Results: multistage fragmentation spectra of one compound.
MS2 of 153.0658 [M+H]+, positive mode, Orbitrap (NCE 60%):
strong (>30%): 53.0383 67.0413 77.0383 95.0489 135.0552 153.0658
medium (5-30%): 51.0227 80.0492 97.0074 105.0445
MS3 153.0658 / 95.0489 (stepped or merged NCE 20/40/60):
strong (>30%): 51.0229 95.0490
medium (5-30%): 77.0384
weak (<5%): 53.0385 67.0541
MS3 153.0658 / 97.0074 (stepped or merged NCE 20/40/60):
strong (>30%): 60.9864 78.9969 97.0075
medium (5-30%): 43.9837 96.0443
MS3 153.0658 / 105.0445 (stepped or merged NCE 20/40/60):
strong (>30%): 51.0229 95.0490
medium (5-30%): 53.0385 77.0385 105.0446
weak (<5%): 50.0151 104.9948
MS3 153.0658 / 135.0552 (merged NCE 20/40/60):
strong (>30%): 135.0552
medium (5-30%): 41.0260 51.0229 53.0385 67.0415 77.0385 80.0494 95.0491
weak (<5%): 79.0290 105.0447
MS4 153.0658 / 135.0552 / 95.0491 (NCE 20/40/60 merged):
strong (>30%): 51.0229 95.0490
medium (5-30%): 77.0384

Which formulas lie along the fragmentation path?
C7H9N2O2+, minus CH2N2O gives C6H7O+
C7H9N2O2+, minus CH4O2 gives C6H5N2+
C7H9N2O2+, minus H2O gives C7H7N2O+, minus CN2 gives C6H7O+
Question: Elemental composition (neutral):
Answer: C7H8N2O2
Question: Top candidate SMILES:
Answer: C1CCc2[nH]nc(C(=O)O)c21
